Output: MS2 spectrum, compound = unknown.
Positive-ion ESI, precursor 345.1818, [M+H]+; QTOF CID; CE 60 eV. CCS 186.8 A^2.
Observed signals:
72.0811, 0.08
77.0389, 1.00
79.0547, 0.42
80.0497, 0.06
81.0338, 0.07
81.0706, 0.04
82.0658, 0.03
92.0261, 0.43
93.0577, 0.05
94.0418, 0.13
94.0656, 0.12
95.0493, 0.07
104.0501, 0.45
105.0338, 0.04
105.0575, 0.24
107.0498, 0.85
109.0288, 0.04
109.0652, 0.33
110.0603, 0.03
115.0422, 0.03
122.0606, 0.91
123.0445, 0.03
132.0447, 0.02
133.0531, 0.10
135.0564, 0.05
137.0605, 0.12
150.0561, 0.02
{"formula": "C19H24N2O4", "smiles": "COc1ccc(OCC(=O)NCC(c2ccco2)N2CCCC2)cc1"}
